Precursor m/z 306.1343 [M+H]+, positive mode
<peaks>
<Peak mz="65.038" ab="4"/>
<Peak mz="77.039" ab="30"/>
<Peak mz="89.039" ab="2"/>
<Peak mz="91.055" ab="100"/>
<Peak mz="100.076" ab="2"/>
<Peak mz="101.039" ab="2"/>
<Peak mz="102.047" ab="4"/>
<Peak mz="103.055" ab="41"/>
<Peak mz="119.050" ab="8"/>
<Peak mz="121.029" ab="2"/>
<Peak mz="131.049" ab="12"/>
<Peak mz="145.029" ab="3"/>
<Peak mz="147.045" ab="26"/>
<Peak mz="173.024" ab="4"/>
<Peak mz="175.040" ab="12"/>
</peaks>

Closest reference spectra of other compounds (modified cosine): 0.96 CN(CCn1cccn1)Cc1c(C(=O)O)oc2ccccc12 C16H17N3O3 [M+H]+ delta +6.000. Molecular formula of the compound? C16H19NO5. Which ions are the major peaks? 175.040 C10H7O3+, 173.024 C10H5O3+, 147.045 C9H7O2+, 131.049 C9H7O+, 119.050 C8H7O+, 103.055 C8H7+, 91.055 C7H7+, 77.039 C6H5+. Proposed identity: 3-{[3-(methoxymethyl)morpholin-4-yl]methyl}-1-benzofuran-2-carboxylic acid. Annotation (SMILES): COCC1COCCN1Cc1c(C(=O)O)oc2ccccc12. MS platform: Bruker timsTOF Pro 2. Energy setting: 60 eV. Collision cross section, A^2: 165.2.
